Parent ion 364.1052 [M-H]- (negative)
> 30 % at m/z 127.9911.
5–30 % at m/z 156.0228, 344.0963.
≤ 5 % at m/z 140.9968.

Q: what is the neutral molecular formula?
C15H19ClF3N3O2
From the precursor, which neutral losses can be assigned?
FH (hydrogen fluoride) to 344.0963
Putative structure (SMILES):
CCOc1ncc(C(=O)NC2CCCN(CC(F)(F)F)C2)cc1Cl
Which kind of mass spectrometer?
Bruker timsTOF Pro 2
CE:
40 eV
CCS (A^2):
187.1
